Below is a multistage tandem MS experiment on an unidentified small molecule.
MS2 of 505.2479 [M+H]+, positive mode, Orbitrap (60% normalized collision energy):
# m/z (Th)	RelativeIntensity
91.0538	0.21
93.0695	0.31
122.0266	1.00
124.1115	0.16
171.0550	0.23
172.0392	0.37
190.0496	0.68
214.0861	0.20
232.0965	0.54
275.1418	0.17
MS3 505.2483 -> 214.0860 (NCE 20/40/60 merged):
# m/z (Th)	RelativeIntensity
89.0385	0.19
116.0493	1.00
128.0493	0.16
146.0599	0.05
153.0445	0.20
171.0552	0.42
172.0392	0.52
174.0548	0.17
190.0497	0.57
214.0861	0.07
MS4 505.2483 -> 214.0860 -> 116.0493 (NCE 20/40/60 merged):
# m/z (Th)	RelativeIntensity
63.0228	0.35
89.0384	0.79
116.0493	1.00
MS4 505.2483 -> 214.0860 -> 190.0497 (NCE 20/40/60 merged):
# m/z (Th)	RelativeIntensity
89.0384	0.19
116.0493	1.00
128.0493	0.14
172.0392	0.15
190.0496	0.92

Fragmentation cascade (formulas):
C25H37N4O5S+ -(C12H25N3O3S)-> C13H12NO2+ -(C5H6O2)-> C8H6N+
formula	C25H36N4O5S
class	Organoheterocyclic compounds / Quinolines and derivatives
name	Velusetrag
smiles	CC(C)n1c(=O)c(C(=O)NC2CC3CCC(C2)N3CC(O)CN(C)S(C)(=O)=O)cc2ccccc21
